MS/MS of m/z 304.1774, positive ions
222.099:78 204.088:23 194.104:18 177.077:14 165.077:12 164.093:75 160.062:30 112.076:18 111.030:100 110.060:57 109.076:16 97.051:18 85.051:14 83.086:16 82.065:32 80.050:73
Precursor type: [M+H]+
Possible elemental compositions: C7H23ClFN9O (+1.0 ppm), C15H21N5O2 (+2.0 ppm), C10H21F4N5O (+6.3 ppm), C10H19F2N9 (-10.0 ppm); 14 CHNOPSFCl formulas within 10 ppm
What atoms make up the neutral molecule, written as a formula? C15H21N5O2
Which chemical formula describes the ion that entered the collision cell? C15H22N5O2+
Structure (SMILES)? N(C(=O)C1(C#N)CCOCC1)c1ncn(C2CCCCC2)n1
Title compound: 4-cyano-N-(1-cyclohexyl-1H-1,2,4-triazol-3-yl)oxane-4-carboxamide
MS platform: Bruker timsTOF Pro 2
Energy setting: 40 eV
CCS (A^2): 181.2
